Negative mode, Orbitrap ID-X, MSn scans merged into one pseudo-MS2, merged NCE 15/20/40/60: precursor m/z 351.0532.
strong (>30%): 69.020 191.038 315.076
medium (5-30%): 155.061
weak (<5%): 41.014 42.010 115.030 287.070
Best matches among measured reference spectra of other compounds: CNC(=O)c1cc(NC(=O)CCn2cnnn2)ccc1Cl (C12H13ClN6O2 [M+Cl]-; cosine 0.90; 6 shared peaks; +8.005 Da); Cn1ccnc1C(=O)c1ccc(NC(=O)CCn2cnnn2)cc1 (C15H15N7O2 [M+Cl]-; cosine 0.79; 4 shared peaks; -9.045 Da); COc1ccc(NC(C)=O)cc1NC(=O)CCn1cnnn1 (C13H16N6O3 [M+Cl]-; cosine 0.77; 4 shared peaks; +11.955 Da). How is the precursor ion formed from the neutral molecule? [M+Cl]-. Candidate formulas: C13H13N6O2P (+0.1 ppm), C14H13ClN6O (-0.4 ppm), C8H14F2N4O7 (+2.4 ppm), C17H11F3N2O (+4.6 ppm); 37 CHNOPSFCl formulas within 5 ppm. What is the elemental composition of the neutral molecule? C14H13ClN6O. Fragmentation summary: 315.076 C14H12ClN6O-, 191.038 C10H8ClN2-, 69.020 CHN4-. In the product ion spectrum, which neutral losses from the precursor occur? ClH (hydrogen chloride) to 315.076. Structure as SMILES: O=C(CCn1cnnn1)Nc1cc(-n2cccc2)ccc1Cl.
